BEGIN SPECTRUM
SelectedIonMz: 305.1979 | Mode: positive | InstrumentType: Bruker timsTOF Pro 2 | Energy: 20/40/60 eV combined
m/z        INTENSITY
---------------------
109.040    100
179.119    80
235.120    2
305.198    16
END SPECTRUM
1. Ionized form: [M+H]+
2. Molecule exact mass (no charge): 304.1899
3. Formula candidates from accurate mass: C16H24N4O2 (+2.3 ppm), C11H24F4N4O (+6.6 ppm), C13H28N4O2S (-8.8 ppm); 12 CHNOPSFCl formulas within 10 ppm
4. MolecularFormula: C16H24N4O2
5. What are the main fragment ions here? 179.119 C10H15N2O+; 109.040 C5H5N2O+
6. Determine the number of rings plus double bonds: 7
7. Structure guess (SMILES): C(C)C(CC)n1nc(C(=O)N(C)Cc2cc(C)on2)cc1C
